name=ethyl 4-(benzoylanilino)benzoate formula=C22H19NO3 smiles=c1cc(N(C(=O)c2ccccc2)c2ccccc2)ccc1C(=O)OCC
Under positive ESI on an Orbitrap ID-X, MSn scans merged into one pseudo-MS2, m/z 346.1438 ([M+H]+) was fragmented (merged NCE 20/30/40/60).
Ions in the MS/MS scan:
|| Product m/z || Intensity || ion ||
|| 50.015 || 24 ||  ||
|| 51.023 || 882 ||  ||
|| 53.038 || 54 ||  ||
|| 77.038 || 818 || C6H5+ ||
|| 95.049 || 477 || C6H7O+ ||
|| 105.033 || 999 || C7H5O+ ||
|| 167.073 || 48 || C12H9N+ ||
|| 168.081 || 28 || C12H10N+ ||
|| 180.081 || 99 || C13H10N+ ||
|| 196.075 || 50 || C13H10NO+ ||
|| 268.097 || 26 || C16H14NO3+ ||
|| 274.123 || 61 || C19H16NO+ ||
|| 346.143 || 804 || C22H20NO3+ ||
